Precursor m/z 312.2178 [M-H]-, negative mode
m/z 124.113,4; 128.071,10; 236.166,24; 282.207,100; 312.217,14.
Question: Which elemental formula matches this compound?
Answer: C17H31NO4
Question: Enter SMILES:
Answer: CCOC1CC(NC(=O)C2(CO)CCOCC2)C1(CC)CC
Question: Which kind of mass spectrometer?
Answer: Bruker timsTOF Pro 2
Question: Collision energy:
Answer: 20 eV
Question: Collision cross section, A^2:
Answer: 179.7
